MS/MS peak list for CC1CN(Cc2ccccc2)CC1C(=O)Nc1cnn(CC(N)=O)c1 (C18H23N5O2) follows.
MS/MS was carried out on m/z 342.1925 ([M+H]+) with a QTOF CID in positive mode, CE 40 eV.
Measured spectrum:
(82.066 3)  (83.050 4)  (84.082 3)  (91.055 100)  (186.103 5)  (202.123 23)  (205.111 4)  (233.105 3)
CCS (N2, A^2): 182.3
